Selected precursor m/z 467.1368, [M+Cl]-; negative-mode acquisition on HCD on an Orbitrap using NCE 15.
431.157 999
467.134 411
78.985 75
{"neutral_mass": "432.1672", "formula": "C20H24F4N2O4", "precursor_ion": "C20H24ClF4N2O4-", "smiles": "c1cc(F)c(C(F)(F)F)cc1C(=O)CNC(=O)C1CCN(C(=O)OC(C)(C)C)CC1"}
